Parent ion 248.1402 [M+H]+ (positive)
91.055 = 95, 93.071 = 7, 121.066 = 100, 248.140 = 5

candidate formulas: C10H18FN3O3 (-1.2 ppm), C11H22NO3P (-3.3 ppm), C13H17N3O2 (+3.4 ppm), C8H18ClN7 (+6.9 ppm), C8H17F4N3O (+8.7 ppm); 6 CHNOPSFCl formulas within 10 ppm
formula: C13H17N3O2
fragments: 121.066 C8H9O+; 93.071 C7H9+; 91.055 C7H7+
smiles: o1c(CCC)nnc1NCc1ccccc1OC
instrument: Bruker timsTOF Pro 2
collision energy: 20/40/60 eV combined
ccs: 156.7
